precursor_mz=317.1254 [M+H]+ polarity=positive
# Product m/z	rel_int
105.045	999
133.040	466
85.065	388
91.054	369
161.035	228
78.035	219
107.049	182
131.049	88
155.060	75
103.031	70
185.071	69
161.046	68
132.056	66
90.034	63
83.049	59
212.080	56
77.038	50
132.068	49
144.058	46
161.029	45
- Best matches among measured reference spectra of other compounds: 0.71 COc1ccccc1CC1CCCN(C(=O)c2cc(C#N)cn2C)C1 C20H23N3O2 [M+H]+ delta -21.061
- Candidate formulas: C11H23F2N2O2PS (-1.5 ppm), C15H16N4O4 (+3.1 ppm), C11H24O8S (-3.4 ppm), C11H21FO9 (+3.7 ppm), C14H20O8 (+7.3 ppm); 51 CHNOPSFCl formulas within 10 ppm
- what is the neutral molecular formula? C15H16N4O4
- Fragment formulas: 133.040 C7H5N2O+, 105.045 C6H5N2+, 103.031 C6H3N2+, 85.065 C5H9O+, 83.049 C5H7O+
- Characteristic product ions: 77.038 = phenyl
- How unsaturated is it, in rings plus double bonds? 10
- Give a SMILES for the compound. c1(C2(OC)CCOCC2)noc(-c2cccc3[nH]c(=O)[nH]c23)n1
- MS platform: Bruker timsTOF Pro 2
- CE: 60 eV
- CCS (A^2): 171.6
